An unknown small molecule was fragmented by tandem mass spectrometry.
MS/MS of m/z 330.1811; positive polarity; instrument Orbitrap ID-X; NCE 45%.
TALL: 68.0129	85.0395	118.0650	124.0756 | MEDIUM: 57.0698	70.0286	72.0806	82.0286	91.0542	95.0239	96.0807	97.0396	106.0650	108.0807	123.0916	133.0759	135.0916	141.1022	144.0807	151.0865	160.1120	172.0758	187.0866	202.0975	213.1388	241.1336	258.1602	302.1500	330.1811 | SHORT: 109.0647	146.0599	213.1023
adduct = [M+H]+
formula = C18H23N3O3
smiles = CCCCNc1cc(=O)n(-c2ccccc2C)nc1C(=O)OCC
